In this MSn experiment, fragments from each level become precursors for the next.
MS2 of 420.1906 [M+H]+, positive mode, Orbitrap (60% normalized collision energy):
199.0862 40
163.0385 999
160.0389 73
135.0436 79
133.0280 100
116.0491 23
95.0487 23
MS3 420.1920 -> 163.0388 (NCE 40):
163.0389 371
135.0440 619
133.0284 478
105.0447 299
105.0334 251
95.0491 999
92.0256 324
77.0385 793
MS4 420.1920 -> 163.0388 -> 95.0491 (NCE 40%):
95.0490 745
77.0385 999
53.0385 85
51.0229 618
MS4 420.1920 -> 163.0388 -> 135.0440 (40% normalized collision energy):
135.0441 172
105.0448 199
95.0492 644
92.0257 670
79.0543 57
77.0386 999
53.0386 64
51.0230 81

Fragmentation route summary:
C24H26N3O4+ -(C15H19N3O)-> C9H7O3+ -(C3O2)-> C6H7O+
C24H26N3O4+ -(C15H19N3O)-> C9H7O3+ -(CO)-> C8H7O2+
1. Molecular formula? C24H25N3O4
2. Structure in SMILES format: COC(=O)c1ccccc1C(=O)N1CCCC(Cc2nc(-c3ccccc3C)no2)C1
